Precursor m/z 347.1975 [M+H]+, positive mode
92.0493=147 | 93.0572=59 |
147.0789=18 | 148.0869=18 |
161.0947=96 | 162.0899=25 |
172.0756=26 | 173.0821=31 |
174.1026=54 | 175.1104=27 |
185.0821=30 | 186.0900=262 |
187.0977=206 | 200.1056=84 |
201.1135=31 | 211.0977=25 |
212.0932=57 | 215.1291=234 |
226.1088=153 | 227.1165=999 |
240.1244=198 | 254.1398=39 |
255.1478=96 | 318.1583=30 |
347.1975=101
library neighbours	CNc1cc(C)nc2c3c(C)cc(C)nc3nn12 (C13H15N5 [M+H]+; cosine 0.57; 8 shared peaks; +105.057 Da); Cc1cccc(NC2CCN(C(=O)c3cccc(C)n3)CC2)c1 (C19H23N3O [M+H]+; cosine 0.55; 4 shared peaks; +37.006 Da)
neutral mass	346.1906
formula	C20H22N6
fragments	255.1478 C14H17N5+; 254.1398 C14H16N5+; 240.1244 C13H14N5+; 227.1165 C12H13N5+; 226.1088 C12H12N5+; 212.0932 C11H10N5+; 93.0572 C6H7N+; 92.0493 C6H6N+
smiles	CCCc1cc(NCc2cccnc2)n2nc3nc(C)cc(C)c3c2n1
instrument	Orbitrap ID-X
collision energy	NCE 60%
